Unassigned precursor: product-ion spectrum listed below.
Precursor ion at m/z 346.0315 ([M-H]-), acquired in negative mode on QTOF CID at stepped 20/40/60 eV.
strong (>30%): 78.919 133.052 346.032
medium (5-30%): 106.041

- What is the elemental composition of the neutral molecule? C14H14BrN5O
- Proposed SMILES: COc1ccc(Br)cc1CNc1ccc2nnc(C)n2n1
